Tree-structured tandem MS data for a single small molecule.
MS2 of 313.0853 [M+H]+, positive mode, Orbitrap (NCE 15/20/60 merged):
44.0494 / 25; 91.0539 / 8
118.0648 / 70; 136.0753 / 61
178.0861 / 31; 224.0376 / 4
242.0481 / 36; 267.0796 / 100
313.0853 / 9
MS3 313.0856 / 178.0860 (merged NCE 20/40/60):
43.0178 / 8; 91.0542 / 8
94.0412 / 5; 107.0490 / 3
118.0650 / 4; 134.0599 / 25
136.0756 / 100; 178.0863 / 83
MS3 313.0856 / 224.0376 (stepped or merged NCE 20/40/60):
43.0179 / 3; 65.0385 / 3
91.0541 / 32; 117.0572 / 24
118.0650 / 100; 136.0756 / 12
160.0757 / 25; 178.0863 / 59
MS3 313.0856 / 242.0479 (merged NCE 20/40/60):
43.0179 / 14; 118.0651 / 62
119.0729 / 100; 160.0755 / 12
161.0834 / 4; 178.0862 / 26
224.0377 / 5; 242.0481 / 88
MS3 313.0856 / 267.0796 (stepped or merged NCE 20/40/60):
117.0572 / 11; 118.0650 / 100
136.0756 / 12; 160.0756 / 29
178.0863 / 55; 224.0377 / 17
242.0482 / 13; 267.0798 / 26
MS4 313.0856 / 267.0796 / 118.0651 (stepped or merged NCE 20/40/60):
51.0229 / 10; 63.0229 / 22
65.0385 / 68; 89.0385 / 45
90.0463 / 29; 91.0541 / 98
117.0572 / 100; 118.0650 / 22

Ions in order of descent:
C13H17N2O5S+, minus C3H7NO2 gives C10H10NO3S+
C13H17N2O5S+, minus C3H5NO gives C10H12NO4S+
C13H17N2O5S+, minus CH2O2 gives C12H15N2O3S+, minus C4H7NO3S gives C8H8N+
Top-ranked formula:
C13H16N2O5S
Compound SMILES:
CC(=O)N1CCc2ccc(S(=O)(=O)N(C)CC(=O)O)cc21
